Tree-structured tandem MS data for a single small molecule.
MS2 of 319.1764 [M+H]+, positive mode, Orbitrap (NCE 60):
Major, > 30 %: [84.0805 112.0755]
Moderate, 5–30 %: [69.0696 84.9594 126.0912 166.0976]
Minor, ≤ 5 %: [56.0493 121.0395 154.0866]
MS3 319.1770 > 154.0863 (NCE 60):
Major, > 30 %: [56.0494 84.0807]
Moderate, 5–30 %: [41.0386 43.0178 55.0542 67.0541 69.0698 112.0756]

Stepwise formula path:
C16H23N4O3+ -(C8H11N3O)-> C8H12NO2+
formula: C16H22N4O3
smiles: CC(=O)N1CCCC(C(=O)Nc2cc(C(=O)N(C)C)ccn2)C1
